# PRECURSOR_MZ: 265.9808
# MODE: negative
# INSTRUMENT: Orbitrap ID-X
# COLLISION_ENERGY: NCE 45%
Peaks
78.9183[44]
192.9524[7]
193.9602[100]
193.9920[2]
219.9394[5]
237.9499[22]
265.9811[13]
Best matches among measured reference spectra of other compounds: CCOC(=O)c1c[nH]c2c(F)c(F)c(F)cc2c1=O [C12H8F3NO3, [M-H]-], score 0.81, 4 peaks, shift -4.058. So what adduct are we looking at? [M-H]-. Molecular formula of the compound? C11H10BrNO2. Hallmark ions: 78.9183 = bromide. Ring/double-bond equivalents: 7. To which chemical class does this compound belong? Indoles and derivatives. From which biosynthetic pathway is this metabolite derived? Alkaloids; Tryptophan alkaloids. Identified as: ethyl 6-bromo-1H-indole-3-carboxylate. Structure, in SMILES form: c1(Br)ccc2c(C(=O)OCC)c[nH]c2c1.
